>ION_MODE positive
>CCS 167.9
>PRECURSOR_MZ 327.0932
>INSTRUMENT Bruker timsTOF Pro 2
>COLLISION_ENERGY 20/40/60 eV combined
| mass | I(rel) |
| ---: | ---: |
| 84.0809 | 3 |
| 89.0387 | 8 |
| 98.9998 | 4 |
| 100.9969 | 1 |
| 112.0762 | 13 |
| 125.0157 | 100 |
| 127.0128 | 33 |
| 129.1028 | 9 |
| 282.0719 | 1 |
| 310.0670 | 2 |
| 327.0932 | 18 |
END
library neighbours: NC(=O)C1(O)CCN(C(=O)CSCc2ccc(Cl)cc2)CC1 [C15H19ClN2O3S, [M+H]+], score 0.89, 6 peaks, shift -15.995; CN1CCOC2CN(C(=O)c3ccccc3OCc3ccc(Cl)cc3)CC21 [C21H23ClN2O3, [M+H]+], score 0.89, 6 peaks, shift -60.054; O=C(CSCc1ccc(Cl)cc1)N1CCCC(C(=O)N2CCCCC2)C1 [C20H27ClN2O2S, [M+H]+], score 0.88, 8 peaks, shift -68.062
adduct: [M+H]+
neutral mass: 326.0856
candidate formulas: C15H19ClN2O2S (+1.1 ppm), C20H16ClFO (-4.4 ppm), C16H20ClO3P (+6.3 ppm), C14H16FN2O4P (+8.4 ppm); 79 CHNOPSFCl formulas within 10 ppm
formula: C15H19ClN2O2S
fragments: 129.1028 C6H13N2O+, 125.0157 C7H6Cl+, 112.0762 C6H10NO+, 89.0387 C7H5+
smiles: NC(=O)C1CCN(C(=O)CSCc2ccc(Cl)cc2)CC1
